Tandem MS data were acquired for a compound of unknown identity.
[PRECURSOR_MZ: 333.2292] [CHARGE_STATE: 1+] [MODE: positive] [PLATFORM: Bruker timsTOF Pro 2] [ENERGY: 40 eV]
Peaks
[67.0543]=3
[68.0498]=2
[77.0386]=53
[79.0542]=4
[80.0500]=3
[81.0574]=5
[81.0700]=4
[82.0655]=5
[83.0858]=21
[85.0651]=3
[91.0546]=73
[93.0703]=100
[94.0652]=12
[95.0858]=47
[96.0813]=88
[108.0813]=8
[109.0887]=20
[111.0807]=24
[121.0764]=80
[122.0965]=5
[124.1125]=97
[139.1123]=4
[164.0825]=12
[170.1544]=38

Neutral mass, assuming [M+H]+: 333.2292 - 1.0073 = 332.2219 Da.
Within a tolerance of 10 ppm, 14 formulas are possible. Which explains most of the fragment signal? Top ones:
C18H28N4O2 +2.1 ppm, 100%
C11H25FN10O +6.7 ppm, 98%
C16H27F3N4 +9.5 ppm, 96%
Tied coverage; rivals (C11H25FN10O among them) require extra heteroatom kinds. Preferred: C18H28N4O2, +2.1 ppm, RDBE 7.
What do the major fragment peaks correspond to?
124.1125 C8H14N+, loss of C10H15N3O2
121.0764 C7H9N2+, loss of C11H20N2O2
96.0813 C6H10N+, loss of C12H19N3O2
95.0858 C7H11+, loss of C11H18N4O2
93.0703 C7H9+, loss of C11H20N4O2
91.0546 C7H7+, loss of C11H22N4O2
77.0386 C6H5+, loss of C12H24N4O2
Fragment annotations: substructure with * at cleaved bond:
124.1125 *C1CC(N(*)C)C12CCC2
121.0764 *C1CCc2cn[nH]c2C1
95.0858 *C1CC(*)C12CCC2
93.0703 *C1CC(*)C12CCC2
ID: CCOC1CC(N(C)C(=O)NC2CCc3cn[nH]c3C2)C12CCC2  FORMULA: C18H28N4O2
The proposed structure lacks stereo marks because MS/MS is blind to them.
